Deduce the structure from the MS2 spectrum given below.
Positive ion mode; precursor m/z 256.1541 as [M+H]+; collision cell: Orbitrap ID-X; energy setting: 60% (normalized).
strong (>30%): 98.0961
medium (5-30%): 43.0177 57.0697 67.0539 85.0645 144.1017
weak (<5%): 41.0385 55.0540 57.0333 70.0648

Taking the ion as [M+H]+, the neutral mass is 256.1541 - 1.0073 = 255.1468 Da.
Mass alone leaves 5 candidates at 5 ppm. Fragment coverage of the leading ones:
C11H23F2NOS -0.1 ppm, 84%
C13H21NO4 -0.9 ppm, 100%
C8H22ClN5O2 +2.4 ppm, 9%
C7H22N5O3P +3.1 ppm, 87%
C14H22FNS +4.4 ppm, 85%
We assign C13H21NO4, which fits the MS/MS peaks best (-0.9 ppm; RDBE = 4).
Product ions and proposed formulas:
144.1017 C7H14NO2+, loss of C6H8O2
98.0961 C6H12N+, loss of C7H10O4
85.0645 C5H9O+, loss of C8H13NO3
70.0648 C4H8N+, loss of C9H14O4
67.0539 C5H7+, loss of C8H15NO4
57.0697 C4H9+, loss of C9H13NO4; butyl cation
43.0177 C2H3O+, loss of C11H19NO3
41.0385 C3H5+, loss of C10H17NO4
So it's CC1CCCN(C(=O)C2CCCOC2)C1C(=O)O, which fits C13H21NO4.
